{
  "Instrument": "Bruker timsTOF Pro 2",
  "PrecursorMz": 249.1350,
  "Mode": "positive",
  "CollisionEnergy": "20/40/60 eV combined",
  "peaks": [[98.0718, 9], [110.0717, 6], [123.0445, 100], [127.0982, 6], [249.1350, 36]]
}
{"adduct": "[M+H]+", "neutral_mass": "248.1273", "precursor_ion": "C12H17N4O2+", "fragments": "127.0982 C5H11N4+; 123.0445 C7H7O2+; 98.0718 C4H8N3+", "formula": "C12H16N4O2", "rdbe": "7", "groups": "amide, furan", "smiles": "Cc1coc(C)c1C(=O)NCc1nnc(C)n1C"}
